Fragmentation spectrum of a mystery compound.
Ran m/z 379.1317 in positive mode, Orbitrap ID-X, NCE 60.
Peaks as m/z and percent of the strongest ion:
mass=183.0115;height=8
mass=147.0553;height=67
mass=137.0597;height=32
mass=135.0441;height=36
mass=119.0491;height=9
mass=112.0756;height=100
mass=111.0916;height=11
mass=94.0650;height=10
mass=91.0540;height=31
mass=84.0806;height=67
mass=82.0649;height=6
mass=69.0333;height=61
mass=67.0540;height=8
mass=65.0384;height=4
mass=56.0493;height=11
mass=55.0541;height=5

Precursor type [M+H]+; M(neutral) = 379.1317 - 1.0073 = 378.1244 Da.
The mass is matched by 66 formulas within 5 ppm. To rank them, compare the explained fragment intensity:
C19H15FN6O2 +1.0 ppm, 100%
C16H16F2N6O3 -2.0 ppm, 100%
C18H22N2O5S -1.4 ppm, 98%
Fragments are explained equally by C18H22N2O5S and C19H15FN6O2; identified formula C18H22N2O5S (-1.4 ppm, RDBE 9).
So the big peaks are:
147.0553 C8H7N2O+, loss of C10H16O4S
135.0441 C8H7O2+, loss of C10H16N2O3S
112.0756 C6H10NO+, loss of C12H13NO4S
84.0806 C5H10N+, loss of C13H13NO5S; tetrahydropyridinium (piperidine type)
69.0333 C4H5O+, loss of C14H18N2O4S
Interpreted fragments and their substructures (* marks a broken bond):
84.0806 *C1CCN(*)CC1
69.0333 *C(=O)C1CC1
Final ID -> O=C(NS(=O)(=O)c1ccc2c(c1)CCO2)C1CCN(C(=O)C2CC2)CC1 | C18H22N2O5S
